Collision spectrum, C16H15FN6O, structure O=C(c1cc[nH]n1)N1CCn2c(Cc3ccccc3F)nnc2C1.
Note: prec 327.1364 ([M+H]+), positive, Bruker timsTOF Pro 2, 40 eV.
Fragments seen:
95.025 999 C4H3N2O+
109.045 205 C7H6F+
136.056 142
178.078 85 C9H9FN3+
190.078 763 C10H9FN3+
216.094 41 C12H11FN3+
233.120 892 C12H14FN4+
327.138 56 C16H16FN6O+
CCS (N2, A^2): 176.3
